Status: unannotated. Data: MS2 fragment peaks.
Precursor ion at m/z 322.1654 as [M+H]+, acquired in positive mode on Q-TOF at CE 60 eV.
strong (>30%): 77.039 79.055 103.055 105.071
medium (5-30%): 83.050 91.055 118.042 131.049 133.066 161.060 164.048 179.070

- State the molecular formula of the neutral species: C17H23NO5
- Give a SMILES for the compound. COc1cc(C(=O)O)ccc1CCNC(=O)C1CC(C)OC1C
